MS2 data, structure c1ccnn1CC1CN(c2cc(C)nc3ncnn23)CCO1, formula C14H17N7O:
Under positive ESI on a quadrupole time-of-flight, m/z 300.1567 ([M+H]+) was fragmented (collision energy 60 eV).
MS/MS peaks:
- weak (up to 5%): 69.045 [C3H5N2+] 92.050 [C6H6N+]
- medium (5 to 30%): 67.029 [C3H3N2+] 67.042 [C4H5N+] 95.061 [C5H7N2+] 108.057 [C5H6N3+] 122.060 [C7H8NO+] 125.072 [C6H9N2O+] 134.072 [C7H8N3+] 135.068 [C6H7N4+] 148.075 149.083 150.078 [C6H8N5+] 162.077 [C7H8N5+] 176.093 [C8H10N5+]
- strong (over 30%): 80.050 [C5H6N+] 81.045 [C4H5N2+] 107.061 [C6H7N2+] 109.052
CCS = 165.2
